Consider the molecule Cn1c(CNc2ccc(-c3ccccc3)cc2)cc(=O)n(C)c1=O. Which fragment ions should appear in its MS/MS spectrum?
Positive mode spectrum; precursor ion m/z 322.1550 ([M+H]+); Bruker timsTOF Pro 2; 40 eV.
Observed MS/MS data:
#MZ | INTENSITY | label
169.0892 | 1.000 | C12H11N+
182.0970 | 0.345 | C13H12N+
141.0671 | 0.331 | C6H9N2O2+
154.0747 | 0.265 | C7H10N2O2+
168.0818 | 0.169 | C12H10N+
263.1189 | 0.130 | 
206.0975 | 0.113 | 
180.0817 | 0.081 | C13H10N+
125.0715 | 0.074 | C6H9N2O+
234.0922 | 0.059 | 
208.1121 | 0.054 | 
193.0893 | 0.049 | 
97.0528 | 0.046 | 
153.0701 | 0.039 | C12H9+
155.0825 | 0.032 | C7H11N2O2+
167.0862 | 0.032 | C13H11+
